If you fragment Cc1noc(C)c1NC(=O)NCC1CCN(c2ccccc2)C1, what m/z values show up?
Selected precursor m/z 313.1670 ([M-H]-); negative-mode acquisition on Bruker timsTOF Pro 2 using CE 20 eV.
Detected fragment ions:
+, below 5%: m/z 70.0298 [C3H4NO-], 111.0559 [C5H7N2O-]
++, 5-30%: m/z 257.1173 [C14H15N3O2-], 298.1437 [C16H18N4O2-]
+++, above 30% of base peak: m/z 272.1413 [C15H18N3O2-]
Ion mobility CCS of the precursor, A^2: 184.7
